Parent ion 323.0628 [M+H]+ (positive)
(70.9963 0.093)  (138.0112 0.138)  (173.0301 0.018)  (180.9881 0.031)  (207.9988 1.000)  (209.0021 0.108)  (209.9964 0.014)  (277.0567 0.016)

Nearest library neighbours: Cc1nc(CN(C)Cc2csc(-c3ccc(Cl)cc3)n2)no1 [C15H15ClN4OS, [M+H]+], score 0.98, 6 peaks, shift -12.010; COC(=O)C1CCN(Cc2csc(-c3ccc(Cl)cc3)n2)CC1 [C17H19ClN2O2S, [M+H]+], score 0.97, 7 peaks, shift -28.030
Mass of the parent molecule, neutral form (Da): 322.0543
Candidate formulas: C13H6N8O3 (-2.4 ppm), C15H15ClN2O2S (+3.9 ppm), C21H7FN2O (+4.0 ppm); 98 CHNOPSFCl formulas within 10 ppm
Identify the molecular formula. C15H15ClN2O2S
What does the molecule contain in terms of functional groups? carboxylic acid; tertiary amine; benzene ring; pyrrolidine; thiazole; aryl chloride
Proposed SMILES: O=C(O)C1CCCN1Cc1csc(-c2ccc(Cl)cc2)n1
Instrument: Bruker timsTOF Pro 2
Which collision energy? 40 eV
Collision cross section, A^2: 174.0
